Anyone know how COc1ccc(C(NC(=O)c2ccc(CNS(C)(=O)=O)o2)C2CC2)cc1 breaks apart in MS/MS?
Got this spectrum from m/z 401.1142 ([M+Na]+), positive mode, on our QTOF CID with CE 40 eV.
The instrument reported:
241.0249 20 C7H10N2NaO4S+
162.0953 5
161.0975 100 C11H13O+
146.0719 8 C10H10O+
143.0857 3 C11H11+
132.0596 4
130.0785 2 C10H10+
129.0693 4 C10H9+
128.0622 3 C10H8+
127.0566 2
121.0643 9 C8H9O+
119.0480 4 C8H7O+
107.0499 2 C7H7O+
91.0563 2
91.0538 4 C7H7+
